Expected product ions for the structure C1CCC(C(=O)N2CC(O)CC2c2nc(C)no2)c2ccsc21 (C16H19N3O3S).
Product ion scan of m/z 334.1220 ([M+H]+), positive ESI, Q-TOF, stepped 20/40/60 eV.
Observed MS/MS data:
+++, >30% | 137.0428 [C8H9S+]
++, 5-30% | 86.0612 [C4H8NO+]	97.0115 [C5H5S+]	103.0553	170.0933 [C7H12N3O2+]	334.1234 [C16H20N3O3S+]
+, <5% | 135.0268 [C8H7S+]
Collision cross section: 175.1
